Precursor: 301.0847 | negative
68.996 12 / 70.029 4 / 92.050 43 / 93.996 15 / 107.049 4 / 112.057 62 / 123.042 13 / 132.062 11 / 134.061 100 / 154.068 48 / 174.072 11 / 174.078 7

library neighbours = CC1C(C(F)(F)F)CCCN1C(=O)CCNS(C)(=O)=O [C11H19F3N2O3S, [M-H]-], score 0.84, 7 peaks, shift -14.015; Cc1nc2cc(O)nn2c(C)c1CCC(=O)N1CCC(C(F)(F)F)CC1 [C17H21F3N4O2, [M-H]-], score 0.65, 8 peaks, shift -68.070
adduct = [M-H]-
neutral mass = 302.0912
candidate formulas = C9H20Cl2N4O3 (+2.4 ppm), C10H17F3N2O3S (+2.6 ppm), C11H20ClFO6 (-4.2 ppm), C21H12F2 (+4.2 ppm), C10H12F2N6O3 (-6.3 ppm); 52 CHNOPSFCl formulas within 10 ppm
formula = C10H17F3N2O3S
fragments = 174.072 C8H10F2NO-, 154.068 C8H9FNO-, 134.061 C8H8NO-, 123.042 C5H6F3-, 112.057 C6H7FN-, 93.996 CH4NO2S-, 92.050 C6H6N-, 68.996 CF3-
smiles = CS(=O)(=O)NCCC(=O)N1CCCC(C(F)(F)F)C1
name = N-{3-oxo-3-[3-(trifluoromethyl)piperidin-1-yl]propyl}methanesulfonamide
instrument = Bruker timsTOF Pro 2
collision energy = 40 eV
ccs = 159.9
